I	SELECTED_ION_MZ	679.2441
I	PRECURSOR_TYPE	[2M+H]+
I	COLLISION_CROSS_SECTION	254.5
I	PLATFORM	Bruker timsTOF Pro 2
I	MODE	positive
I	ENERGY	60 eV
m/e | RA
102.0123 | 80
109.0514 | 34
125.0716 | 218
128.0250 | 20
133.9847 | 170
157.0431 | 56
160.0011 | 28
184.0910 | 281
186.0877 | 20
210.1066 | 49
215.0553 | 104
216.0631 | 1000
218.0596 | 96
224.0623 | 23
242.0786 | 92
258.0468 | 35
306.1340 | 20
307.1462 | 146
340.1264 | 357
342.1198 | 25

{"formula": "C14H21N5OS2", "smiles": "CCc1nnc(C(C)Sc2nnc(NC3CCCCC3)s2)o1"}
